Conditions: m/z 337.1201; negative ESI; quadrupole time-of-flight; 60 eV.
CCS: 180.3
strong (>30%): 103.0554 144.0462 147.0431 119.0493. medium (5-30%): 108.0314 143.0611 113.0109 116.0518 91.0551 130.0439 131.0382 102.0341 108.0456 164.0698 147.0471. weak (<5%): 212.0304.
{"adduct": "[M-H]-", "formula": "C19H18N2O4", "smiles": "N#CCc1ccc(OCC(=O)NC(Cc2ccccc2)C(=O)O)cc1"}
